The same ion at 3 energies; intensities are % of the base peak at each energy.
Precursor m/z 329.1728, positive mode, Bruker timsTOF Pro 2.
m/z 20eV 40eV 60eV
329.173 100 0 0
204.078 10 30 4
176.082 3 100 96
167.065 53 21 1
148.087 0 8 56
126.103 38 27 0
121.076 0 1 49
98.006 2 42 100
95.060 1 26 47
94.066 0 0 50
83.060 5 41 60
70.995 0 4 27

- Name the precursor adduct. [M+H]+
- Main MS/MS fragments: 204.078 C10H10N3O2+; 176.082 C9H10N3O+; 148.087 C8H10N3+; 126.103 C6H12N3+; 95.060 C5H7N2+; 83.060 C4H7N2+
- Best-fit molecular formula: C16H20N6O2
- Predicted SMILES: C(Cc1c[nH]cn1)N(C)C(=O)Cc1c(C)nc2cc(=O)[nH]n2c1C
